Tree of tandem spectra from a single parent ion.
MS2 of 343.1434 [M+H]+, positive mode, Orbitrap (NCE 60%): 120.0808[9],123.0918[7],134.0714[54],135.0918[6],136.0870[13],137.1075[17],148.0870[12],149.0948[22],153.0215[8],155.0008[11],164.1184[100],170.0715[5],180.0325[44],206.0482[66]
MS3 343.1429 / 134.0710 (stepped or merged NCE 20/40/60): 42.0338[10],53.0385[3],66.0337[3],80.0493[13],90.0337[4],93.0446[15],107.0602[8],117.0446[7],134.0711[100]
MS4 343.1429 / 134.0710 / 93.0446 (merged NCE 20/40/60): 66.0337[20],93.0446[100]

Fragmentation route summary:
C17H20ClN6+, minus C10H12ClN3 gives C7H8N3+, minus C2H3N gives C5H5N2+
Question: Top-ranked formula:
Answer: C17H19ClN6
Question: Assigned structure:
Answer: C1CN(c2ncnc(C)c2CC)CCN1c1ncc(C#N)cc1Cl
